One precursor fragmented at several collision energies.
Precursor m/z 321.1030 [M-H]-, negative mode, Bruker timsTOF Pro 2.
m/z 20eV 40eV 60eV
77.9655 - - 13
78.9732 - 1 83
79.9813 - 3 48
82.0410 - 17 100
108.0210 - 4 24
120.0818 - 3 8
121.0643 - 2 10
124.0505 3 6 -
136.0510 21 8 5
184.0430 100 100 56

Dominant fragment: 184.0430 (C8H10NO2S-) at low energy, 82.0410 (C3H4N3-) at high energy.
{"fragments": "184.0430 C8H10NO2S-; 136.0510 C6H6N3O-; 108.0210 C4H2N3O-; 82.0410 C3H4N3-; 79.9813 H2NO2S-; 78.9732 HNO2S-; 77.9655 NO2S-", "formula": "C14H18N4O3S", "smiles": "CCc1ccccc1S(=O)(=O)NCCC(=O)Nc1ncc[nH]1"}
